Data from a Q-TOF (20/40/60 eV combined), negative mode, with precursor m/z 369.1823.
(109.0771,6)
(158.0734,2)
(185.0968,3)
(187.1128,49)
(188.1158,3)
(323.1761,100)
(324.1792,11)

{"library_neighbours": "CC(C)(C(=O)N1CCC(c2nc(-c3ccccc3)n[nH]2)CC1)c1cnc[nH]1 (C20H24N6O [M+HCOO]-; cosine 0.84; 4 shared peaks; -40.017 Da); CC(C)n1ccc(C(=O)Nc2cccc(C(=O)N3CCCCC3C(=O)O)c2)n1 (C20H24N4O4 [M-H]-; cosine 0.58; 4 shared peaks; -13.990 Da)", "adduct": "[M+HCOO]-", "formula": "C20H24N2O2", "precursor_ion": "C21H25N2O4-", "fragments": "323.1761 C20H23N2O2-, 187.1128 C13H15O-, 185.0968 C13H13O-, 109.0771 C6H9N2-", "neutral_losses": "CH2O2 (formic acid from the adduct) to 323.1761", "rdbe": "10", "smiles": "Cc1cc2c(cc1C)C1(CCO2)CC1C(=O)NCCc1ccc[nH]1"}
